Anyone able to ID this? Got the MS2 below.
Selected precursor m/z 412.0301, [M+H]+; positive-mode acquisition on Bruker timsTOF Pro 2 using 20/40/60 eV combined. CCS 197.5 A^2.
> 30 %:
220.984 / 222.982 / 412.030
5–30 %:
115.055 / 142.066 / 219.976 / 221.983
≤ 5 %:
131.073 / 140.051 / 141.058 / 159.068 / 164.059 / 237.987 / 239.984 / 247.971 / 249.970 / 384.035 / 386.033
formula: C19H14BrN3O3
smiles: Cc1cc(C(=O)Nc2ccc3c(c2)oc(=O)n3C)c2cc(Br)ccc2n1
name: 6-bromo-2-methyl-N-(3-methyl-2-oxo-2,3-dihydro-1,3-benzoxazol-6-yl)quinoline-4-carboxamide
